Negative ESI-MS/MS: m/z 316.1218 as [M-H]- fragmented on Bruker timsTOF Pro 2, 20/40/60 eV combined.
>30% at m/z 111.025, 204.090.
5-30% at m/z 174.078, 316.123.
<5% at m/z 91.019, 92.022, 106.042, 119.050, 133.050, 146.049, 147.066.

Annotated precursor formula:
C15H15FN5O2-
State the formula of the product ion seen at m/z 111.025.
C6H4FO-
Which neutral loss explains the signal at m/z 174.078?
C7H7FO2
Formula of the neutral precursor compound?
C15H16FN5O2
What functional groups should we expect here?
alcohol; aniline nitrogen; benzene ring; pyrimidine; aryl fluoride
Best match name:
1-(3-fluorophenoxy)-3-({5-methyl-[1,2,4]triazolo[1,5-a]pyrimidin-7-yl}amino)propan-2-ol
Deduced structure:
c1nc2nc(C)cc(NCC(O)COc3cccc(F)c3)n2n1
